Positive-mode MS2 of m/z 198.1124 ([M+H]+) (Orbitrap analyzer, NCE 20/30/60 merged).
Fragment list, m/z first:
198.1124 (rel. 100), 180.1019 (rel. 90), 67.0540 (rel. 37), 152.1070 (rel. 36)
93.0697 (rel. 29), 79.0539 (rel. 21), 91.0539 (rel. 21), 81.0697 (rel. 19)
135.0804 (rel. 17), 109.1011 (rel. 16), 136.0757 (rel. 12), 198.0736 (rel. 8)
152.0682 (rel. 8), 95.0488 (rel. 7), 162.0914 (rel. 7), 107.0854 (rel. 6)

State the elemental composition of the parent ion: C10H16NO3+. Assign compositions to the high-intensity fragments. 180.1019 C10H14NO2+; 152.1070 C9H14NO+; 135.0804 C9H11O+; 93.0697 C7H9+; 91.0539 C7H7+; 81.0697 C6H9+; 79.0539 C6H7+; 67.0540 C5H7+. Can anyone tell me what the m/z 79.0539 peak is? C6H7+. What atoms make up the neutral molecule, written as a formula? C10H15NO3. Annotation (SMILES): O=C1CC(C(=O)O)C2CCCCC2N1.
